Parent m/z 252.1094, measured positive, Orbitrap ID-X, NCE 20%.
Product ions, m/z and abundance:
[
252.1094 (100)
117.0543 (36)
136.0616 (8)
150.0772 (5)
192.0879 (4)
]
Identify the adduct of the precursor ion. [M+H]+
Which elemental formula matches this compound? C10H13N5O3
Q: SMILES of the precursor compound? COC(=O)C(O)CCn1cnc2c(N)ncnc21
